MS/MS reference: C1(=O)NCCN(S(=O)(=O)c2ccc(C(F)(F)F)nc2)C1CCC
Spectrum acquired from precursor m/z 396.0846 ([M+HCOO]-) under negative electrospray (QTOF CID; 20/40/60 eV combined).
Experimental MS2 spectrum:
<5% | 162.0168 286.1182
>30% | 146.0219 209.9841 350.0783
